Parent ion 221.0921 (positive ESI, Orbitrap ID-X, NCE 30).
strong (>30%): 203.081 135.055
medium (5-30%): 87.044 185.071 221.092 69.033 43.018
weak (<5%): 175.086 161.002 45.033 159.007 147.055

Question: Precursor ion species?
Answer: [M+H]+
Question: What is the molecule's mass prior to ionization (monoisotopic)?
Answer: 220.0848
Question: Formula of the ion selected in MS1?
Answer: C11H13N2O3+
Question: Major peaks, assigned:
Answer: 203.081 C11H11N2O2+, 135.055 C7H7N2O+, 87.044 C4H7O2+
Question: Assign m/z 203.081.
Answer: C11H11N2O2+
Question: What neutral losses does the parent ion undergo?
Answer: H2O (water) to 203.081
Question: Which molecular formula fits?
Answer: C11H12N2O3
Question: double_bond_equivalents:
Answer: 7
Question: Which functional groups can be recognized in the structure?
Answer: carboxylic acid, aniline nitrogen, benzene ring
Question: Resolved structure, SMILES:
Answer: O=C(O)CCCNc1nc2ccccc2o1
